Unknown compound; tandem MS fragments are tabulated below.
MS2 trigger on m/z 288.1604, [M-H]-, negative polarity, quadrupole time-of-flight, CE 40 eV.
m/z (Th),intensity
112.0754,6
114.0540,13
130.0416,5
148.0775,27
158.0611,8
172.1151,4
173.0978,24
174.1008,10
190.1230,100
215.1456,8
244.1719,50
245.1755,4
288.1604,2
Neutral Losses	CO2 (carbon dioxide) to 244.1719
Formula	C17H23NO3
Rdbe	7
Groups	carboxylic acid; amide; benzene ring; pyrrolidine
Name	1-(2-benzyl-3-methylbutanoyl)pyrrolidine-3-carboxylic acid
Smiles	CC(C)C(Cc1ccccc1)C(=O)N1CCC(C(=O)O)C1
